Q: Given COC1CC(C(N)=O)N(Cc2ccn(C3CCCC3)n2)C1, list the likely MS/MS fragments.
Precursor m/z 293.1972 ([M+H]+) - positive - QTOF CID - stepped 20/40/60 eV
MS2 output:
mz 81.0453 intensity 917; mz 83.0610 intensity 31; mz 149.1079 intensity 999; mz 216.1500 intensity 22; mz 248.1763 intensity 586; mz 293.1976 intensity 354
